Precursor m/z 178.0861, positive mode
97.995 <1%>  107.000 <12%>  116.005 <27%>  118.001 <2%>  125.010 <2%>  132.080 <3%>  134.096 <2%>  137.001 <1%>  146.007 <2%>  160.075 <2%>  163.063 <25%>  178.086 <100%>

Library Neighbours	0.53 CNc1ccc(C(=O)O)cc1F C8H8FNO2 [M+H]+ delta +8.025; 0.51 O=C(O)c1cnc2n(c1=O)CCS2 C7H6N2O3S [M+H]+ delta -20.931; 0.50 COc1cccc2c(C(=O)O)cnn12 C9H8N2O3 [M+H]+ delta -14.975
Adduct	[M+H]+
Candidate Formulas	C10H11NO2 (-0.9 ppm), C5H12ClN5 (+4.0 ppm)
Formula	C10H11NO2
Fragments	163.063 C9H9NO2+
Smiles	CN1CCc2cc(C(=O)O)ccc21
Instrument	Orbitrap ID-X
Collision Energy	NCE 20%
